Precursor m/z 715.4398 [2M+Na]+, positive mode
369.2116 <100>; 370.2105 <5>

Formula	C20H30N2O3
Rdbe	7
Instrument	Bruker timsTOF Pro 2
Collision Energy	40 eV
Ccs	276.7
